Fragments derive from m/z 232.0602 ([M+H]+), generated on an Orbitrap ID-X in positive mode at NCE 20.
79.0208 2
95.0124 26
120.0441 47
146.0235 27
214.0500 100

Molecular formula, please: C12H9NO4
Top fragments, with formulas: 214.0500 C12H8NO3+; 146.0235 C8H4NO2+; 120.0441 C7H6NO+; 95.0124 C5H3O2+
Top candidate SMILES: O=C(Nc1ccccc1C(=O)O)c1ccco1
What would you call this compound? 2-(furan-2-amido)benzoic acid
